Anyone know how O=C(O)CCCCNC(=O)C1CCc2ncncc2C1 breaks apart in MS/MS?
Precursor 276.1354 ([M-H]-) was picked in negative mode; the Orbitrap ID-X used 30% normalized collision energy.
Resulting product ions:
strong (>30%): 116.071 [C5H10NO2-] 131.061 [C8H7N2-] 232.144 [C13H18N3O-] 276.134 [C14H18N3O3-]
medium (5-30%): 133.076 [C8H9N2-] 134.060 [C8H8NO-] 159.055 [C9H7N2O-] 176.082 [C9H10N3O-]
